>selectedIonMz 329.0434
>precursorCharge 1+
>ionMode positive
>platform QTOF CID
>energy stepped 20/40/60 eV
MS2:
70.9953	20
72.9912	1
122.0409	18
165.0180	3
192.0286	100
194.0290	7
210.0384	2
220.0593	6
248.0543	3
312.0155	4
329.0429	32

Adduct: [M+H]+
Neutral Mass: 328.0352
Precursor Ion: C13H14FN2O3S2+
Fragments: 312.0155 C13H11FNO3S2+; 192.0286 C10H7FNS+; 70.9953 C3H3S+
Neutral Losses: H3N (ammonia) to 312.0155
Formula: C13H13FN2O3S2
Rdbe: 8
Groups: amide; benzene ring; thiazole; aryl fluoride
Smiles: CC(C(N)=O)S(=O)(=O)Cc1csc(-c2ccc(F)cc2)n1
